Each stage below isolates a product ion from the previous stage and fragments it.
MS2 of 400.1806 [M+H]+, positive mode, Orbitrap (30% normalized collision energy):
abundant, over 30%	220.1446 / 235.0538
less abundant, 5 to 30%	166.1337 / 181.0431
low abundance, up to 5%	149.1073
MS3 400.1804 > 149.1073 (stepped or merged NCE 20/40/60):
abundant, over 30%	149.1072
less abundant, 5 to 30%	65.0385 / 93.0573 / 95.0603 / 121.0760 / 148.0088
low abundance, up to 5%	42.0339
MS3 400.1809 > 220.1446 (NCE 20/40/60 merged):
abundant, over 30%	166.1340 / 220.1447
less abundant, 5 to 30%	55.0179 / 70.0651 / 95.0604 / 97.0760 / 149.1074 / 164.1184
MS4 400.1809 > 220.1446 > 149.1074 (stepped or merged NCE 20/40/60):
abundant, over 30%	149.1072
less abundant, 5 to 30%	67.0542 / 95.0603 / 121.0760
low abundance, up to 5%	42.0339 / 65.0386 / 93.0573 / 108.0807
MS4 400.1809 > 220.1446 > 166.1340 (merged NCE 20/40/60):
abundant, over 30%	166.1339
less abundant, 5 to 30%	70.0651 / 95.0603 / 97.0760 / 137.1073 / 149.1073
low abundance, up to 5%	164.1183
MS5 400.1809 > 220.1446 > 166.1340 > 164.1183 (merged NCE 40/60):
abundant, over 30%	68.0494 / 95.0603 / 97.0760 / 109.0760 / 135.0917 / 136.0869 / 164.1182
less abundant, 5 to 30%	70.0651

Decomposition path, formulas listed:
C20H26N5O2S+ -(C11H13N3O2S)-> C9H13N2+
C20H26N5O2S+ -(C8H8N2OS)-> C12H18N3O+ -(C3H5NO)-> C9H13N2+
C20H26N5O2S+ -(C8H8N2OS)-> C12H18N3O+ -(C3H2O)-> C9H16N3+ -(H2)-> C9H14N3+
Q: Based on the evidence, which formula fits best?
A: C20H25N5O2S
Q: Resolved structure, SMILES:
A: Cc1cc(C2CCCN(C(=O)CCn3cnc4sc(C)c(C)c4c3=O)C2)n[nH]1
